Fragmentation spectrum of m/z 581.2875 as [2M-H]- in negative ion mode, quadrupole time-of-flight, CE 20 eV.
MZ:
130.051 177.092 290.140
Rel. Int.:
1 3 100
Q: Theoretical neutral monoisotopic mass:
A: 291.1471
Q: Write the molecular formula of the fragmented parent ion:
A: C32H41N2O8-
Q: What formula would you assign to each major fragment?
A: 290.140 C16H20NO4-
Q: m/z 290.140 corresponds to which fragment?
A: C16H20NO4-
Q: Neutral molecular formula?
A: C16H21NO4
Q: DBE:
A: 7
Q: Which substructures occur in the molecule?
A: carboxylic acid, amide, benzene ring, morpholine
Q: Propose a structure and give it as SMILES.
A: CC(C)(CC(=O)N1CCOCC1C(=O)O)c1ccccc1
